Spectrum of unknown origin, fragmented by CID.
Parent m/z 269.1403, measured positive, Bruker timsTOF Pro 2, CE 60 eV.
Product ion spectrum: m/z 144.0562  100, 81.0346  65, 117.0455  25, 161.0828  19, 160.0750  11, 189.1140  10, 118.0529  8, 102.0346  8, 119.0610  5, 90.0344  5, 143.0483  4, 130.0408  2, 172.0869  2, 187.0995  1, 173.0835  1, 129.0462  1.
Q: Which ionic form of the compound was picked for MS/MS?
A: [M+H]+
Q: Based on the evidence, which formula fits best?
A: C15H16N4O
Q: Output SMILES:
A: c12ccccc1nc(NCC)nc2NCc1ccco1
Q: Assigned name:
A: N2-ethyl-N4-[(furan-2-yl)methyl]quinazoline-2,4-diamine
